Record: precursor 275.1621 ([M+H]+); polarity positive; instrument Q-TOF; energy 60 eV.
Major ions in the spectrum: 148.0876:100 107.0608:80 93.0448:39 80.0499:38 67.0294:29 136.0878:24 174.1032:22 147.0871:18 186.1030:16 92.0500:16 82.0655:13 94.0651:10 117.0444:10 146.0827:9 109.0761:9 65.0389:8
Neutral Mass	274.1542
Precursor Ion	C13H19N6O+
Fragments	186.1030 C11H12N3+; 174.1032 C10H12N3+; 148.0876 C8H10N3+; 136.0878 C7H10N3+; 107.0608 C6H7N2+; 93.0448 C5H5N2+; 80.0499 C5H6N+; 67.0294 C3H3N2+
Formula	C13H18N6O
Rdbe	8
Groups	methoxy; aniline nitrogen; pyrrolidine; pyrimidine
Smiles	COC1CN(c2nc(C)cc(C)n2)CC1c1c[nH]nn1
